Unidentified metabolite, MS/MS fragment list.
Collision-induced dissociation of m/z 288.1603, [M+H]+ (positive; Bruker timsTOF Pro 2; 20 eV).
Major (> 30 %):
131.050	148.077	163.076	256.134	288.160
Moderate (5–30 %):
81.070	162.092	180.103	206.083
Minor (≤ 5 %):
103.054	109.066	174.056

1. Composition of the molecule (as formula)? C17H21NO3
2. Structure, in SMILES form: C1CC=CCC1C(=O)NCCc1ccc(C(=O)OC)cc1
